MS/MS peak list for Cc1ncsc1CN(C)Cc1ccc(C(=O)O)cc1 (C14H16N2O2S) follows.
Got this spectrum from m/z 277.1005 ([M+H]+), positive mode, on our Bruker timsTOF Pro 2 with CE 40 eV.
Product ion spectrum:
mz	RelativeIntensity %	label
77.041	3
85.010	11
100.023	13	C4H6NS+
107.050	56	C7H7O+
112.022	41	C5H6NS+
135.045	100	C8H7O2+
136.104	4
146.062	3
Ion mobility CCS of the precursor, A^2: 161.9
